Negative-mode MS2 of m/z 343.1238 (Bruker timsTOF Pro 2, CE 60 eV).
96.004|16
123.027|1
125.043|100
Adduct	[M-H]-
Neutral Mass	344.1307
Formula	C17H20N4O2S
Precursor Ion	C17H19N4O2S-
Smiles	CN(C)C(=O)c1ccnc(NC(=O)c2scnc2C2CCCC2)c1
Name	2-(4-cyclopentyl-1,3-thiazole-5-amido)-N,N-dimethylpyridine-4-carboxamide
